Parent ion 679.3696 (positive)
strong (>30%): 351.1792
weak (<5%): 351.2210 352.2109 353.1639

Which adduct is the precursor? [2M+Na]+
Composition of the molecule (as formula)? C18H24N4O2
Assign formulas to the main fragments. 351.1792 C18H24N4NaO2+
Instrument: Bruker timsTOF Pro 2
CE: 60 eV
CCS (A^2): 254.0
